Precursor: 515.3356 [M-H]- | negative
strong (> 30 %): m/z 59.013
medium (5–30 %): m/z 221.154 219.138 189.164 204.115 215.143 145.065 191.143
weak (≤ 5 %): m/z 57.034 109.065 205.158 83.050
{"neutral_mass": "516.3451", "formula": "C31H48O6", "fragments": "221.154 C14H21O2-; 219.138 C14H19O2-; 215.143 C15H19O-; 204.115 C13H16O2-; 191.143 C13H19O-; 189.164 C14H21-; 145.065 C10H9O-; 59.013 C2H3O2-", "class": "Steroid esters", "np_class": "Terpenoids > Triterpenoids > Fusidane triterpenoids", "smiles": "CC(=O)OC1CC2(C)C(CC(O)C3C4(C)CCC(O)C(C)C4CCC32C)C1=C(CCC=C(C)C)C(=O)O", "name": "fusidic acid", "reported_from": "Escherichia coli", "instrument": "Orbitrap ID-X", "collision_energy": "NCE 60%"}
